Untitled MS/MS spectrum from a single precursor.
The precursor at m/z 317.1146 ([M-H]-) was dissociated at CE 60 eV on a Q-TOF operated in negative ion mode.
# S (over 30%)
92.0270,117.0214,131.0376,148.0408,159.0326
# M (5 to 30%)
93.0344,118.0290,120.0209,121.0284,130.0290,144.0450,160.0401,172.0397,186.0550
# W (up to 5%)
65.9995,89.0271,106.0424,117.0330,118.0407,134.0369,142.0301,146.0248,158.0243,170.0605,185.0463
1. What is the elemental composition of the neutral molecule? C16H18N2O5
2. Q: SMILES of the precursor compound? COc1ccc(-c2cnc(CN3CCOCC3C(=O)O)o2)cc1
